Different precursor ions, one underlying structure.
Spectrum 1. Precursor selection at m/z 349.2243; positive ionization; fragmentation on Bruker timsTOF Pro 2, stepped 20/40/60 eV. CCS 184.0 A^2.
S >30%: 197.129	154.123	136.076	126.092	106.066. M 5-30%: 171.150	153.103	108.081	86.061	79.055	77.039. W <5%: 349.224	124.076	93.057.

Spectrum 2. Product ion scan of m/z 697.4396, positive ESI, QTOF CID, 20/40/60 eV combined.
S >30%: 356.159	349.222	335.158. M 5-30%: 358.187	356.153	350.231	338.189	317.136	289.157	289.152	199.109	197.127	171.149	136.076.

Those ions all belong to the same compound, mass 348.2170 from 349.2243 as [M+H]+, 348.2162 from 697.4396 as [2M+H]+.
{"formula": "C18H28N4O3", "fragments": "from the [M+H]+ precursor, 197.129 C10H17N2O2+; 154.123 C9H16NO+; 136.076 C8H10NO+; 126.092 C7H12NO+; 106.066 C7H8N+", "smiles": "CCC(CCNC(=O)NCc1ccc(C)nc1OC)N1CCCC1=O"}
